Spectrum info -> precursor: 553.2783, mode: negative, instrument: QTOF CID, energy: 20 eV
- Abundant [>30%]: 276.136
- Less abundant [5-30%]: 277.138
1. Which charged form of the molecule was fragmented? [2M-H]-
2. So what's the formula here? C14H19N3O3
